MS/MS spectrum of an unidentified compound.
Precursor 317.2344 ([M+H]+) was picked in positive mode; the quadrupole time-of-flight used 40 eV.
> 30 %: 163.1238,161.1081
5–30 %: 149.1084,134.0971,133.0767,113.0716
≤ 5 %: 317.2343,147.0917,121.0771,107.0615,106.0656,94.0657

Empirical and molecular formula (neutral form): C18H28N4O. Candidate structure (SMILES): C(C(C)C)C1C(=O)NCCN1Cc1ccc(N2CCCC2)nc1.
